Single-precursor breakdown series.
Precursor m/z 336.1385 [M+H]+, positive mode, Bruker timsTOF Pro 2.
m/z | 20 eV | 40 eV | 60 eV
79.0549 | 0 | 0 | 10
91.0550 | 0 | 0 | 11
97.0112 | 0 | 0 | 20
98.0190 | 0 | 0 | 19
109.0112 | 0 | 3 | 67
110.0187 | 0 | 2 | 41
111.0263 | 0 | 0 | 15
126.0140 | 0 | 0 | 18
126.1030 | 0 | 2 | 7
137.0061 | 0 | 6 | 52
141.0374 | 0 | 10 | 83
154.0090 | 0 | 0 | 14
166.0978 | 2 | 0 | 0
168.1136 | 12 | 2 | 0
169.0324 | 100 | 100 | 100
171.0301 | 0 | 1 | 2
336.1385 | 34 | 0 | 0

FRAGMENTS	169.0324 C8H9O2S+; 168.1136 C8H14N3O+; 141.0374 C7H9OS+; 137.0061 C7H5OS+; 111.0263 C6H7S+; 110.0187 C6H6S+; 109.0112 C6H5S+; 98.0190 C5H6S+
FORMULA	C16H21N3O3S
SMILES	COC(=O)c1cc(CN2CCC(c3noc(C)n3)CC2)c(C)s1
